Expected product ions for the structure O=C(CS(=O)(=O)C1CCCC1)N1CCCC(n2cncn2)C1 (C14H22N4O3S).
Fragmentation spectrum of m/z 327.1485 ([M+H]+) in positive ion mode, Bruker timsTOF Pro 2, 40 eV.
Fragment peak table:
# LARGE [above 30% of base peak]
126.092 [C7H12NO+]	84.081 [C5H10N+]	125.084
# MEDIUM [5-30%]
110.061 [C6H8NO+]	82.065 [C5H8N+]	172.043 [C7H10NO2S+]	72.045 [C3H6NO+]	83.073 [C5H9N+]
Collision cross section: 170.7
